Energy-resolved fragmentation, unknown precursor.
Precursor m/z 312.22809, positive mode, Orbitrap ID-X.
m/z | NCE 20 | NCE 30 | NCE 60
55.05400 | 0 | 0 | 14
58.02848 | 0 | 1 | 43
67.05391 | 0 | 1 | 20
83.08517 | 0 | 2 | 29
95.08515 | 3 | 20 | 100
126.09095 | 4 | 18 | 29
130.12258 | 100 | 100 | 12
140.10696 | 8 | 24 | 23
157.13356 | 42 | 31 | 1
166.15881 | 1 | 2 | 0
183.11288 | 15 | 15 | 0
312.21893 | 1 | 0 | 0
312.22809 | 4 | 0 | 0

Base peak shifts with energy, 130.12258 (C7H16NO+) first, then 95.08515 (C7H11+) at the top of the ramp.
1. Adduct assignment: [M+H]+
2. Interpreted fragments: 183.11288 C9H15N2O2+, 157.13356 C8H17N2O+, 140.10696 C8H14NO+, 130.12258 C7H16NO+, 126.09095 C7H12NO+, 95.08515 C7H11+, 83.08517 C6H11+, 67.05391 C5H7+
3. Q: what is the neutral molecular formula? C16H29N3O3
4. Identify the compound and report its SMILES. CNC(=O)C1CCC(NC(=O)NC2CCCCC2CO)CC1
